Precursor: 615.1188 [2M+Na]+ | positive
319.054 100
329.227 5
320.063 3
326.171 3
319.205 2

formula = C13H16N2O2S2
instrument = Bruker timsTOF Pro 2
collision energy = 20 eV
ccs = 239.8
